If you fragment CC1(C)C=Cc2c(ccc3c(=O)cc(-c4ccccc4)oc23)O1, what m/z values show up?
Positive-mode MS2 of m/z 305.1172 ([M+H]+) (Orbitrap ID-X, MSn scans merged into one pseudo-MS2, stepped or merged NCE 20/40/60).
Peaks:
305.118, 100
290.094, 5
289.086, 27
287.107, 20
275.071, 23
189.070, 6
185.060, 13
173.024, 12
129.034, 7
128.062, 6
105.033, 7
51.023, 5
